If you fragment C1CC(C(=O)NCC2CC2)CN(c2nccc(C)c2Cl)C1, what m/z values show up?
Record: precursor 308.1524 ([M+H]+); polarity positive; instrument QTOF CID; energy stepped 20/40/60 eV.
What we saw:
237.080 100
308.153 80
209.085 52
181.053 31
155.038 30
144.022 22
CCS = 172.3
